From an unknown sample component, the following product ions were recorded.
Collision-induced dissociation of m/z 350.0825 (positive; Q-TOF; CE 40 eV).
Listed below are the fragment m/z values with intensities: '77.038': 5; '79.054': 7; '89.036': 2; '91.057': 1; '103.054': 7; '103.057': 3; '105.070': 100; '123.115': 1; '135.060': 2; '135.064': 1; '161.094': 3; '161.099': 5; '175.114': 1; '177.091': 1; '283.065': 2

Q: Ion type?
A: [M+Na]+
Q: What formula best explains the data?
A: C18H17NO3S
Q: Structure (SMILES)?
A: Cc1cccc(CS(=O)(=O)Cc2cc(-c3ccccc3)on2)c1
